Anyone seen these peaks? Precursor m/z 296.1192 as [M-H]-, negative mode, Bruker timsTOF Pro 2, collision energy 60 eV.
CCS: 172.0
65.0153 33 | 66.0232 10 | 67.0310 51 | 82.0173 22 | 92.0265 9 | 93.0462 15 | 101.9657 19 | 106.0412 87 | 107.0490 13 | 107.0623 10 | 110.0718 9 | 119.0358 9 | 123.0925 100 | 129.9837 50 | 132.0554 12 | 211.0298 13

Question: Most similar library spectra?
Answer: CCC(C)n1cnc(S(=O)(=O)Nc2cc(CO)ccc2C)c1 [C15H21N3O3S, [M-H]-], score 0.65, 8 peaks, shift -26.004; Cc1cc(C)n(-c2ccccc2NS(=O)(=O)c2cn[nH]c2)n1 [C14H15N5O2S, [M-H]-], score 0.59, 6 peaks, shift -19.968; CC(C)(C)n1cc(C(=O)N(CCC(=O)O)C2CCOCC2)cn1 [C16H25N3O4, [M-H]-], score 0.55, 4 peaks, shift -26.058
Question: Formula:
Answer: C12H19N5O2S
Question: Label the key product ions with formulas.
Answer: 211.0298 C7H7N4O2S-; 123.0925 C7H11N2-; 93.0462 C5H5N2-; 67.0310 C3H3N2-; 65.0153 C3HN2-
Question: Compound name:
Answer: 1-tert-butyl-N-(1,3-dimethyl-1H-pyrazol-5-yl)-1H-pyrazole-4-sulfonamide
Question: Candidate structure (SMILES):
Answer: Cc1cc(NS(=O)(=O)c2cnn(C(C)(C)C)c2)n(C)n1
